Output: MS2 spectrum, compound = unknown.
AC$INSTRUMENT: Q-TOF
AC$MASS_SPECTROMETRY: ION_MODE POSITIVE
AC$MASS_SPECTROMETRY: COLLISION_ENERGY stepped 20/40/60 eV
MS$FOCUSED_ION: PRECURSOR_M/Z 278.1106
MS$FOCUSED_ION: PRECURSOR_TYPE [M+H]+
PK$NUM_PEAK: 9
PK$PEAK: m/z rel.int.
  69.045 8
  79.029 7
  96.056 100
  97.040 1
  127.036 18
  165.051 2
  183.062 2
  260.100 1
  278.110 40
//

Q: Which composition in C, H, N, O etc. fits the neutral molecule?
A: C14H13F2N3O
Q: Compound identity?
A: 4-(3,4-difluorophenyl)-N-(pyrazin-2-yl)butanamide
Q: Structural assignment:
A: O=C(CCCc1ccc(F)c(F)c1)Nc1cnccn1
